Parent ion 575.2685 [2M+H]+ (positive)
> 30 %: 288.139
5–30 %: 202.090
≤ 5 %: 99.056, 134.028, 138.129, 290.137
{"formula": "C12H21N3O3S", "precursor_ion": "C24H43N6O6S2+", "groups": "sulfonamide, urea, piperidine", "smiles": "O=C1NCCN1CC1CCN(S(=O)(=O)C2CC2)CC1", "instrument": "Bruker timsTOF Pro 2", "collision_energy": "20/40/60 eV combined", "ccs": "221.5"}
